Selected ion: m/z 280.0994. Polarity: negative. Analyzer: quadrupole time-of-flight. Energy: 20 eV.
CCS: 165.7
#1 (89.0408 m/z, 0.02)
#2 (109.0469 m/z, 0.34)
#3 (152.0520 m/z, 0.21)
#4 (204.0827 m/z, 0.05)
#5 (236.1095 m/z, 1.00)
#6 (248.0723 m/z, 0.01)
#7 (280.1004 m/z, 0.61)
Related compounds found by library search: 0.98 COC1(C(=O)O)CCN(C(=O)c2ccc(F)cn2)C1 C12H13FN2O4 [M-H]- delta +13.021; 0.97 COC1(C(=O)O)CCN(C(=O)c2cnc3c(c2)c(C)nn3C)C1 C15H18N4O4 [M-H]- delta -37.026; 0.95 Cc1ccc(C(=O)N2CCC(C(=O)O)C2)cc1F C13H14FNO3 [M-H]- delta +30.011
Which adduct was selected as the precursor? [M-H]-
Candidate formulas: C14H16FNO4 (+1.2 ppm), C12H18F3NOS (+2.0 ppm), C10H15N7OS (+2.8 ppm), C17H15NO3 (+5.3 ppm), C7H19N7OS2 (-9.2 ppm); 26 CHNOPSFCl formulas within 10 ppm
What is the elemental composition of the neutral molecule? C14H16FNO4
Key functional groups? carboxylic acid, amide, methoxy, benzene ring, pyrrolidine, aryl fluoride
Candidate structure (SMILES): COC1(C(=O)O)CCN(C(=O)c2cccc(F)c2C)C1
